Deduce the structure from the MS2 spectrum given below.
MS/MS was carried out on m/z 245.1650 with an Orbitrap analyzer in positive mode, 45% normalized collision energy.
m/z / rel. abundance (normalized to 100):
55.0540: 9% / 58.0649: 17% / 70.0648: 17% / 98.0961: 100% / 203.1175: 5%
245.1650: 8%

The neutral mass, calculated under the [M+H]+ assumption, is 245.1650 - 1.0073 = 244.1577 Da.
Entry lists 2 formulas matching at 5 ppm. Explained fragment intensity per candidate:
C15H20N2O +0.7 ppm, 100%
C12H21FN2O2 -4.0 ppm, 96%
C15H20N2O accounts for the largest share of fragment intensity and is selected (+0.7 ppm, RDBE 7).
Product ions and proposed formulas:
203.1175 C12H15N2O+, loss of C3H6
98.0961 C6H12N+, loss of C9H9NO
70.0648 C4H8N+, loss of C11H13NO
58.0649 C3H8N+, loss of C12H13NO
55.0540 C4H7+, loss of C11H14N2O
Cleaved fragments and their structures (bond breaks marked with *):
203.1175 *CN1CC2CC(C1)c1cccc(=O)n1C2
98.0961 *CN(C*)CCC=C
70.0648 *N(*)CCC=C
55.0540 *CCC=C
The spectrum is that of Rhombifoline, C15H20N2O, SMILES C=CCCN1CC2CC(C1)c1cccc(=O)n1C2.
To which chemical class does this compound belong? Lupin alkaloids
Which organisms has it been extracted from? Sophora microphylla, Sophora franchetiana, Sophora chrysophylla, Spartium junceum and others
